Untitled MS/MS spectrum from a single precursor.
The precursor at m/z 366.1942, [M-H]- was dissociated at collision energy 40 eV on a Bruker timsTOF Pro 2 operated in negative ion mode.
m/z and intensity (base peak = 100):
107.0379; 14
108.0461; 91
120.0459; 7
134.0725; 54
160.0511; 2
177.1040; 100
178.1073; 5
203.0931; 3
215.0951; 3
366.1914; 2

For [M-H]- the neutral molecule weighs 366.1942 + 1.0073 = 367.2015.
Accurate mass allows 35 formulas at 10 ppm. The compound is C20H25N5O2 (+1.8 ppm, 11 rings plus double bonds).
Reading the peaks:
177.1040 C10H13N2O-, loss of C10H11N3O
134.0725 C7H8N3-, loss of C13H16N2O2
120.0459 C7H6NO-, loss of C13H18N4O
108.0461 C6H6NO-, loss of C14H18N4O
107.0379 C4H3N4-, loss of C16H21NO2
Confirmed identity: N-(2-cyclopropylpyrimidin-5-yl)-4-(2-ethoxyphenyl)piperazine-1-carboxamide, C20H25N5O2, CCOc1ccccc1N1CCN(C(=O)Nc2cnc(C3CC3)nc2)CC1
